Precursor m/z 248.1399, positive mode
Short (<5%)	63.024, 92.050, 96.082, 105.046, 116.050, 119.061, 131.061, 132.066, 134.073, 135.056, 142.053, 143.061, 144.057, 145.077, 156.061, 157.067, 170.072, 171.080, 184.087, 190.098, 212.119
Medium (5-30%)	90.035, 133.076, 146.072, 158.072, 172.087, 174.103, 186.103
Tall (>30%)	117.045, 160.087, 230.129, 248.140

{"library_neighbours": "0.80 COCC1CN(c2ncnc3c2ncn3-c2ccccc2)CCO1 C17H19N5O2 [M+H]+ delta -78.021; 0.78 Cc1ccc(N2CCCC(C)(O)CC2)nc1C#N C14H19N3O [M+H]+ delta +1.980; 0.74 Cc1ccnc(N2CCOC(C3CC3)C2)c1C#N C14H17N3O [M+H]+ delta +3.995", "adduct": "[M+H]+", "candidate_formulas": "C13H17N3O2 (+2.2 ppm), C10H18FN3O3 (-2.4 ppm), C11H22NO3P (-4.5 ppm), C12H22ClNO2 (-5.2 ppm), C8H18ClN7 (+5.7 ppm); 6 CHNOPSFCl formulas within 10 ppm", "formula": "C13H17N3O2", "precursor_ion": "C13H18N3O2+", "fragments": "230.129 C13H16N3O+; 172.087 C10H10N3+; 160.087 C9H10N3+; 117.045 C7H5N2+; 90.035 C6H4N+", "smiles": "Cc1nc(N2CCOC(C(C)O)C2)ccc1C#N", "instrument": "Bruker timsTOF Pro 2", "collision_energy": "20/40/60 eV combined", "ccs": "156.5"}
